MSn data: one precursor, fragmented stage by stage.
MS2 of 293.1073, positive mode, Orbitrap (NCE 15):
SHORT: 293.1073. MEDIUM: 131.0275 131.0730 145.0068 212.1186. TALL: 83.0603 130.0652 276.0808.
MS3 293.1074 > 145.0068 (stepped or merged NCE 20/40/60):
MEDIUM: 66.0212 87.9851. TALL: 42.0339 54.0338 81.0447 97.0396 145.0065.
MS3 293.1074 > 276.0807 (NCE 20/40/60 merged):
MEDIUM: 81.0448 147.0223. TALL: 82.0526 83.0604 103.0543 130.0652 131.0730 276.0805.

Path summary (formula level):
C13H17N4O2S+ -(C9H12N2)-> C4H5N2O2S+
C13H17N4O2S+ -(H3N)-> C13H14N3O2S+
Q: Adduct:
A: [M+H]+
Q: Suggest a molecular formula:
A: C13H16N4O2S
Q: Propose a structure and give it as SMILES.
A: Cn1cnc(S(=O)(=O)NC2Cc3ccccc3C2N)c1
